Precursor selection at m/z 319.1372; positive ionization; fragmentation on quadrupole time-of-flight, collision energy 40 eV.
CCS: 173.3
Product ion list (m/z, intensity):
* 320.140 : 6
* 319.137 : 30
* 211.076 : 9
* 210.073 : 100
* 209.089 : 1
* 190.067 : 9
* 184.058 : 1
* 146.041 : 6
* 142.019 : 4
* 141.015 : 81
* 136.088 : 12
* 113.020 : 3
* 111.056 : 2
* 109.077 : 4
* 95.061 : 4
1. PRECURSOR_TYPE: [M+H]+
2. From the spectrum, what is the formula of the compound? C16H16F2N4O
3. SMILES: Cc1nccc(N2CCN(C(=O)c3cccc(F)c3F)CC2)n1
4. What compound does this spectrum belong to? 4-[4-(2,3-difluorobenzoyl)piperazin-1-yl]-2-methylpyrimidine
